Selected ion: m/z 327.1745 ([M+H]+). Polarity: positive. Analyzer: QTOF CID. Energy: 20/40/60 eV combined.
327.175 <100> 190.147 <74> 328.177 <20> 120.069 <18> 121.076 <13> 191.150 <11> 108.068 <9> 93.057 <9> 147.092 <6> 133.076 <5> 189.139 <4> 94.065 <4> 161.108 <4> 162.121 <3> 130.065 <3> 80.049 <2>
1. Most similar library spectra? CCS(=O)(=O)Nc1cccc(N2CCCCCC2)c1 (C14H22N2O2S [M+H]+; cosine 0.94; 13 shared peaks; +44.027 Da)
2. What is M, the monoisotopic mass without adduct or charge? 326.1664
3. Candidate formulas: C16H26N2O3S (+2.5 ppm), C14H23FN6S (-5.1 ppm), C17H27O4P (+7.7 ppm), C13H28Cl2N4O (+9.8 ppm), C14H25F3N2OS (+10.0 ppm); 38 CHNOPSFCl formulas within 10 ppm
4. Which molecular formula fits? C16H26N2O3S
5. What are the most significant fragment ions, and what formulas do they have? 190.147 C12H18N2+; 121.076 C7H9N2+; 120.069 C7H8N2+
6. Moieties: methoxy, aniline nitrogen, sulfonamide, benzene ring
7. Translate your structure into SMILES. COC(C)CS(=O)(=O)Nc1cccc(N2CCCCCC2)c1
8. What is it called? N-[3-(azepan-1-yl)phenyl]-2-methoxypropane-1-sulfonamide
